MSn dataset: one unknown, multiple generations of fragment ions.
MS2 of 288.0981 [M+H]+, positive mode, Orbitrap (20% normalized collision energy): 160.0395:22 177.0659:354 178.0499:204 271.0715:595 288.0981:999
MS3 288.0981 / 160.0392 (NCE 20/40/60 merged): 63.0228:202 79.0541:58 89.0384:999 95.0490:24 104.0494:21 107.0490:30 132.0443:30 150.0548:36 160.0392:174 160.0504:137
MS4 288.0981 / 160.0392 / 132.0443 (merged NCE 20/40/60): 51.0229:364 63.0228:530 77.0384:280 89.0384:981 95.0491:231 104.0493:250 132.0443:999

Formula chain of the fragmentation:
C14H14N3O4+, minus C5H8N2O2 gives C9H6NO2+, minus CO gives C8H6NO+
formula	C14H13N3O4
smiles	NCc1cccc2c1C(=O)N(C1CCC(=O)NC1=O)C2=O
